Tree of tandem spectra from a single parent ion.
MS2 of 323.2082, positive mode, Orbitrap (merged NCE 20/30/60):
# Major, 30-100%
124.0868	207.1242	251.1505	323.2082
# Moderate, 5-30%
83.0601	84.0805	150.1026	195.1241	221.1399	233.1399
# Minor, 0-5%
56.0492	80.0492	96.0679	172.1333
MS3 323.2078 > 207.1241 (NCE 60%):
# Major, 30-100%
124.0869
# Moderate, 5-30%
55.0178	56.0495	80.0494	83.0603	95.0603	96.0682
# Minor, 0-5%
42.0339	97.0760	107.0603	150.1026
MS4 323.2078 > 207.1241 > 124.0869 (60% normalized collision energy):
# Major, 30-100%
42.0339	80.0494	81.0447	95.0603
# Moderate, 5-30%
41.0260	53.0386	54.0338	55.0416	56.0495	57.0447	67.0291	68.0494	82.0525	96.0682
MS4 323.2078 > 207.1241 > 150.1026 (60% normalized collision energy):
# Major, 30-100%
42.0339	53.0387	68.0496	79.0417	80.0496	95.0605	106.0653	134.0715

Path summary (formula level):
C16H27N4O3+ -(C6H12O2)-> C10H15N4O+ -(C4H5NO)-> C6H10N3+
C16H27N4O3+ -(C6H12O2)-> C10H15N4O+ -(C2H3NO)-> C8H12N3+
Q: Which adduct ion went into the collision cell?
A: [M+H]+
Q: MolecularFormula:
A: C16H26N4O3
Q: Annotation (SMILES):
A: c1(C)cc(N2CCC(N3CC(CO)OC(C)(C)C3)C2=O)n(C)n1
